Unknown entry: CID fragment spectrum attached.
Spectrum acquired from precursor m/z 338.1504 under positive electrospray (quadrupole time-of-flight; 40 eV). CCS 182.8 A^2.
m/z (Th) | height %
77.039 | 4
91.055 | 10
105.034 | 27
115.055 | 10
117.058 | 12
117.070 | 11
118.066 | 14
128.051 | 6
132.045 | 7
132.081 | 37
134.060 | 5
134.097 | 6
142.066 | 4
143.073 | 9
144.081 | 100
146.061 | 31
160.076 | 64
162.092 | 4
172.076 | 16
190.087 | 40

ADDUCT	[M+H]+
NEUTRAL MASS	337.1426
PRECURSOR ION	C19H20N3O3+
FRAGMENTS	190.087 C11H12NO2+, 160.076 C10H10NO+, 146.061 C9H8NO+, 144.081 C10H10N+, 132.081 C9H10N+
FORMULA	C19H19N3O3
RDBE	12
SMILES	Cc1nc2cc(NC(=O)c3ccccc3N3CCOCC3)ccc2o1
